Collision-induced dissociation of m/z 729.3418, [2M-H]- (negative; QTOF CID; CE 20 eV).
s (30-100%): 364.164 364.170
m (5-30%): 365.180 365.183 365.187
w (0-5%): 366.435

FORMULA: C21H23N3O3
PRECURSOR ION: C42H45N6O6-
